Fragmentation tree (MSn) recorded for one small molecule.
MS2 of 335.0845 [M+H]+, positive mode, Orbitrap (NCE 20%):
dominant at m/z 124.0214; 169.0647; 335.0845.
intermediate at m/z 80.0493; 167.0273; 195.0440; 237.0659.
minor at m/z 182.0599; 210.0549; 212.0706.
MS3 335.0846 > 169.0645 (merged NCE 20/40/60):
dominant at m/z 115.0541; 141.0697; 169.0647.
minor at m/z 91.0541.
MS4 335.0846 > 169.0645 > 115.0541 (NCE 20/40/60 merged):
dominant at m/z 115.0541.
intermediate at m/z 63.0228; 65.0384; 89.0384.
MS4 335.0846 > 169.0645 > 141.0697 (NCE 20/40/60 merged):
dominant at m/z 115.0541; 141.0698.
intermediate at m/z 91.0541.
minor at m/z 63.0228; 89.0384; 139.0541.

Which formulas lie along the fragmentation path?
C19H15N2O2S+ -(C7H6N2OS)-> C12H9O+ -(C3H2O)-> C9H7+
C19H15N2O2S+ -(C7H6N2OS)-> C12H9O+ -(CO)-> C11H9+
1. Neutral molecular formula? C19H14N2O2S
2. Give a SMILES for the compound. Cc1ccsc1C=NNC(=O)c1cc2c(ccc3ccccc32)o1
